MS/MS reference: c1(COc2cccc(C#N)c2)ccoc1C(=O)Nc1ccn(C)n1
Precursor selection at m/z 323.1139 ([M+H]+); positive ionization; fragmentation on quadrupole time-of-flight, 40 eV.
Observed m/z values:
- 136.0511 = 100%
- 204.0774 = 28%
- 124.0511 = 17%
- 108.0559 = 16%
- 176.0823 = 16%
- 186.0668 = 13%
- 189.0540 = 7%
- 160.0409 = 7%
